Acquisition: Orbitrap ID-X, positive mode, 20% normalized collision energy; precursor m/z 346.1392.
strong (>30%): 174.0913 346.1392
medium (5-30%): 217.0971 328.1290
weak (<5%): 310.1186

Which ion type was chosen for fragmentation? [M+H]+. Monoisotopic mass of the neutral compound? 345.1325. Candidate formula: C17H19N3O5. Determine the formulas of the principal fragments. 328.1290 C17H18N3O4+; 217.0971 C12H13N2O2+; 174.0913 C11H12NO+. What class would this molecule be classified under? Azolidines. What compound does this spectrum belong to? (S)-3-(1-(2-(5-methoxy-1H-indol-3-yl)ethyl)-2,5-dioxoimidazolidin-4-yl)propanoic acid. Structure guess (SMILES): COc1ccc2[nH]cc(CCN3C(=O)NC(CCC(=O)O)C3=O)c2c1.
